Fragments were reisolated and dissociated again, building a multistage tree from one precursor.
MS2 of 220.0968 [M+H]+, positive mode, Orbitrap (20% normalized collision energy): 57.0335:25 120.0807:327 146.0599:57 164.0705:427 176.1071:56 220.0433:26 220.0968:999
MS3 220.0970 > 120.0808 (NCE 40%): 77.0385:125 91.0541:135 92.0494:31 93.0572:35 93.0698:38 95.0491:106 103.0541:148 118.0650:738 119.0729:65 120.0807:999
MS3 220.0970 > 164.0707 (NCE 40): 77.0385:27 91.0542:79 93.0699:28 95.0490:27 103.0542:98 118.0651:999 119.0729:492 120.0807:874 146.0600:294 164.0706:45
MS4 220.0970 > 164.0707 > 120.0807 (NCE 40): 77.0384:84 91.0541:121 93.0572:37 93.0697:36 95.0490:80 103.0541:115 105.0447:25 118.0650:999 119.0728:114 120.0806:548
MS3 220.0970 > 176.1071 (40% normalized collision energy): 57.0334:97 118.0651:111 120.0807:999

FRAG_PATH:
C12H14NO3+ -(C4H4O3)-> C8H10N+
C12H14NO3+ -(C3H4O)-> C9H10NO2+ -(CO2)-> C8H10N+
C12H14NO3+ -(CO2)-> C11H14NO+
Question: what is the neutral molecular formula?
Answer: C12H13NO3
Question: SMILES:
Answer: CCC(=O)N1CCc2cc(C(=O)O)ccc21
